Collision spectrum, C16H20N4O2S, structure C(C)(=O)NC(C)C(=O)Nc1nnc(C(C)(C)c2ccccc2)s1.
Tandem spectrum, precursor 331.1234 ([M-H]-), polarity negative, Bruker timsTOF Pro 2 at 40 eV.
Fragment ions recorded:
m/z 112.0517, intensità 100.0
m/z 218.0757, intensità 46.1 C11H12N3S-
m/z 154.0625, intensità 34.7
m/z 72.9867, intensità 13.4
m/z 289.1123, intensità 10.1 C14H17N4OS-
m/z 227.1306, intensità 5.8
m/z 144.0238, intensità 3.8
m/z 255.1249, intensità 3.3
m/z 240.1020, intensità 2.2
CCS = 188.5
